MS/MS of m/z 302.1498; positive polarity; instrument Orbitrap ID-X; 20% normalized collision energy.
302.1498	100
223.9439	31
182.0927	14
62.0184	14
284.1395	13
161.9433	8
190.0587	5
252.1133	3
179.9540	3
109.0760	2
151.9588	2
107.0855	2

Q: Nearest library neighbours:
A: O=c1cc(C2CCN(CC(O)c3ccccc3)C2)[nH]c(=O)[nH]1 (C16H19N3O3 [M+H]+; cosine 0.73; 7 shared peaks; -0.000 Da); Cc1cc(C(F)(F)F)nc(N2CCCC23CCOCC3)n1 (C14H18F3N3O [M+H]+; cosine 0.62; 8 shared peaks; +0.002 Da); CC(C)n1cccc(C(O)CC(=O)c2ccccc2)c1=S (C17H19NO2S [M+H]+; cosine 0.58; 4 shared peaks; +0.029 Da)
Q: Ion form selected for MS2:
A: [M+H]+
Q: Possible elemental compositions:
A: C16H19N3O3 (-0.4 ppm), C8H21ClFN7O2 (-1.3 ppm), C11H22F3N3OS (-3.5 ppm), C11H19F4N3O2 (+3.9 ppm), C9H16FN9O2 (+4.7 ppm); 15 CHNOPSFCl formulas within 5 ppm
Q: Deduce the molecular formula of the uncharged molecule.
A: C16H19N3O3
Q: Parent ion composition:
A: C16H20N3O3+
Q: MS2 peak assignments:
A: 284.1395 C16H18N3O2+; 252.1133 C15H14N3O+; 182.0927 C8H12N3O2+
Q: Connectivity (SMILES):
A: COCc1nc(OC)cc(N2CC(O)(c3ccccc3)C2)n1
